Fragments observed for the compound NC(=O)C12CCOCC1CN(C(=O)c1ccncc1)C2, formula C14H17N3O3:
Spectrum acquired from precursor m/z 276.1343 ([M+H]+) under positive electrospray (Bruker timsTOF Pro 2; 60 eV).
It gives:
77.0389 0.03
78.0342 0.09
79.0418 1.00
80.0496 0.64
93.0575 0.06
94.0653 0.13
95.0514 0.03
96.0451 0.03
96.0820 0.05
105.0447 0.05
107.0359 0.03
107.0602 0.07
108.0437 0.05
121.0755 0.05
126.0912 0.03
135.0551 0.04
145.0762 0.03
161.0712 0.08
173.0743 0.02
183.0922 0.06
Ion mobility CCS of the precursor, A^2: 166.6
